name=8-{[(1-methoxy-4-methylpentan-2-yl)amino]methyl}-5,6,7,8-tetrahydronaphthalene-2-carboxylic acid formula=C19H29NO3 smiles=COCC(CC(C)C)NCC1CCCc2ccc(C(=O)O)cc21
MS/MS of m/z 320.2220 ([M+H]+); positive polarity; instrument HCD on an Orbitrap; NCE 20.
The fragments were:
* 55.0542 : 4 (C4H7+)
* 83.0854 : 10 (C6H11+)
* 145.1011 : 11 (C11H13+)
* 189.0909 : 40 (C12H13O2+)
* 218.1176 : 5 (C13H16NO2+)
* 288.1958 : 11 (C18H26NO2+)
* 302.2111 : 2 (C19H28NO2+)
* 320.2219 : 100 (C19H30NO3+)
